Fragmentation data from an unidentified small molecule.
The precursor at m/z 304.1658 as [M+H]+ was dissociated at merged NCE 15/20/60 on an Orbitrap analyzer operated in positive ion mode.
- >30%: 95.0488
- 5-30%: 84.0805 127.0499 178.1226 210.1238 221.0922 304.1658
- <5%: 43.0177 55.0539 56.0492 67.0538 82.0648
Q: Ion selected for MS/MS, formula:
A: C16H22N3O3+
Q: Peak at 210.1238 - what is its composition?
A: C10H16N3O2+
Q: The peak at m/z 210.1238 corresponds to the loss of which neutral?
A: C6H6O
Q: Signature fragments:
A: 84.0805 = tetrahydropyridinium (piperidine type)
Q: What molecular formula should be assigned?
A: C16H21N3O3
Q: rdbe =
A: 8
Q: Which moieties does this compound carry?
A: methoxy, tertiary amine, piperidine, furan, pyrimidine
Q: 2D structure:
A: COc1cnc(OC2CCN(Cc3ccc(C)o3)CC2)nc1
